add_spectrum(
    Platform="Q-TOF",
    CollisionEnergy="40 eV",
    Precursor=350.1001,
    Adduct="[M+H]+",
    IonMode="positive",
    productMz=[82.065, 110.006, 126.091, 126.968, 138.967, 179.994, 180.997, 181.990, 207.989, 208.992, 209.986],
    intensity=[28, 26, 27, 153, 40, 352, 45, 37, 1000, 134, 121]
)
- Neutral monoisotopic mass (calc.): 349.0919
- Assign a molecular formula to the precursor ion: C16H20N3O2S2+
- Which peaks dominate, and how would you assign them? 207.989 C9H6NOS2+, 179.994 C8H6NS2+
- Deduce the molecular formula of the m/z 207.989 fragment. C9H6NOS2+
- The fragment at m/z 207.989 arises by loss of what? C7H14N2O
- Predicted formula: C16H19N3O2S2
- Compute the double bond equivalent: 9
- Detected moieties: amide, piperidine, thiophene, thiazole
- Report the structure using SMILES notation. Cc1nc(-c2cccs2)sc1C(=O)N1CCC(CC(N)=O)CC1
